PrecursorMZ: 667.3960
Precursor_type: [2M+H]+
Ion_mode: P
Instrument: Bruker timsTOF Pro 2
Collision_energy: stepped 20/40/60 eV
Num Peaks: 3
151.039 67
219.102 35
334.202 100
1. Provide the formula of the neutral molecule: C19H27NO4
2. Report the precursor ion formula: C38H55N2O8+
3. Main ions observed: 334.202 C19H28NO4+; 219.102 C13H15O3+; 151.039 C8H7O3+
4. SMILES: c1cc(C(=O)N2CCC(OC)CC2)cc(OC)c1OC1CCCC1
5. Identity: 1-[4-(cyclopentyloxy)-3-methoxybenzoyl]-4-methoxypiperidine
